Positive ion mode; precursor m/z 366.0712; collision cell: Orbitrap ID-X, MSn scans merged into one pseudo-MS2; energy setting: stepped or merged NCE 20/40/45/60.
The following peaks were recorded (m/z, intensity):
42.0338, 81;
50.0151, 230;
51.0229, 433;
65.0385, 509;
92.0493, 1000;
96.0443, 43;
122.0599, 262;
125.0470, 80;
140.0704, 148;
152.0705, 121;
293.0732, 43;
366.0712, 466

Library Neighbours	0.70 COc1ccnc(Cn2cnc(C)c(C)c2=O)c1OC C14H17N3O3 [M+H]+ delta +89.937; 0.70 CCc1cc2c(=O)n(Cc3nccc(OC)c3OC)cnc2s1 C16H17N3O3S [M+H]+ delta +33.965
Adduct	[M+H-H2O]+
Candidate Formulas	C16H15F2N3O4S (-1.7 ppm), C17H16F3N3S2 (+1.9 ppm), C9H21ClF2N5O3PS (-3.8 ppm), C11H13N9O5S (-4.0 ppm), C16H13ClF3N5O (-4.1 ppm); 82 CHNOPSFCl formulas within 5 ppm
Formula	C16H15F2N3O4S
Precursor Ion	C16H14F2N3O3S+
Fragments	152.0705 C8H10NO2+, 140.0704 C7H10NO2+, 125.0470 C6H7NO2+, 122.0599 C7H8NO+, 96.0443 C5H6NO+, 92.0493 C6H6N+
Smiles	c1cc(OC)c(OC)c(C[S+]([O-])c2nc3ccc(OC(F)F)cc3[nH]2)n1
Name	pantoprazole
